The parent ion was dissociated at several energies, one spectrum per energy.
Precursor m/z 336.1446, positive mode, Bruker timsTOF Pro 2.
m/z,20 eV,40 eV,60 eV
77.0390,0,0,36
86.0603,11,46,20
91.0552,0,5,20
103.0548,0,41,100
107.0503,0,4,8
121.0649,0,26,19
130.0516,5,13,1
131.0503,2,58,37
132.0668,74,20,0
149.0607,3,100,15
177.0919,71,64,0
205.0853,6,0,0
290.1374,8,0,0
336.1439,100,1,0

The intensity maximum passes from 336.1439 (C17H22NO6+) at low energy to 103.0548 (C8H7+) at high energy.
1. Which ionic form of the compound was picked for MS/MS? [M+H]+
2. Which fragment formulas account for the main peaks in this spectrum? 177.0919 C11H13O2+, 149.0607 C9H9O2+, 132.0668 C5H10NO3+, 131.0503 C9H7O+, 130.0516 C5H8NO3+, 121.0649 C8H9O+, 103.0548 C8H7+, 91.0552 C7H7+
3. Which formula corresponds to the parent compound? C17H21NO6
4. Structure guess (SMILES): CCOc1cccc2c1OCC(C(=O)N1CCOC(C(=O)O)C1)C2
